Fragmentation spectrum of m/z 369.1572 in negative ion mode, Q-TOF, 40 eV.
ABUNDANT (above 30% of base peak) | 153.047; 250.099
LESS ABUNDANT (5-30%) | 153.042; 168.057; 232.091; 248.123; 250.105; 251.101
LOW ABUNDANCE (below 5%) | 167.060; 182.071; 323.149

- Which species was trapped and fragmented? [M+HCOO]-
- Candidate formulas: C18H20N4O2 (+1.1 ppm), C15H24N4O2S (-9.3 ppm), C18H25FO2S (+9.5 ppm); 33 CHNOPSFCl formulas within 10 ppm
- What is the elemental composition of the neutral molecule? C18H20N4O2
- Annotate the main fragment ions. 323.149 C18H19N4O2-; 250.099 C15H12N3O-; 182.071 C11H8N3-; 168.057 C10H6N3-; 153.047 C10H5N2-
- SMILES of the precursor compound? CNC(=O)CC1(O)CCCN(c2c(C#N)cnc3ccccc23)C1
